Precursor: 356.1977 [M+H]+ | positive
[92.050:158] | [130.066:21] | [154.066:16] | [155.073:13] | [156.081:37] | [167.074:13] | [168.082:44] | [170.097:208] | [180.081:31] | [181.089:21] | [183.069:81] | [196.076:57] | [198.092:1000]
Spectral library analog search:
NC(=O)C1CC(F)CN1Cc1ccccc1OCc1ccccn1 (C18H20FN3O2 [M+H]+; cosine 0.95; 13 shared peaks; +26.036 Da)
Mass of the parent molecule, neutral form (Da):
355.1896
Candidate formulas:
C20H25N3O3 (+2.3 ppm), C14H27F2N3O5 (-4.1 ppm), C16H21N9O (+9.9 ppm); 43 CHNOPSFCl formulas within 10 ppm
Composition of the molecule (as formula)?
C20H25N3O3
Fragment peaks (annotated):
198.092 C13H12NO+; 196.076 C13H10NO+; 183.069 C12H9NO+; 180.081 C13H10N+; 170.097 C12H12N+; 168.082 C12H10N+; 156.081 C11H10N+; 92.050 C6H6N+
Which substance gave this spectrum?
2-[3-hydroxy-1-({2-[(pyridin-2-yl)methoxy]phenyl}methyl)piperidin-3-yl]acetamide
Write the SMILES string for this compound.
NC(=O)CC1(O)CCCN(Cc2ccccc2OCc2ccccn2)C1
Instrument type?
Bruker timsTOF Pro 2
Energy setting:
40 eV
Collision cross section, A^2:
178.8
